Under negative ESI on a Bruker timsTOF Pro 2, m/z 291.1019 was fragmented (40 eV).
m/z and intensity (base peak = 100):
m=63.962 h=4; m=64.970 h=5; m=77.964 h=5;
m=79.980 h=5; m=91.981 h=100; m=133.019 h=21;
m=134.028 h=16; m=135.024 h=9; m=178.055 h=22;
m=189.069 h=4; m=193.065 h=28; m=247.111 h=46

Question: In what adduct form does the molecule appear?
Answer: [M-H]-
Question: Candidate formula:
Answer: C11H20N2O5S
Question: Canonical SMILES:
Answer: CC1CN(S(=O)(=O)N2CCC(C(=O)O)C2)CC(C)O1
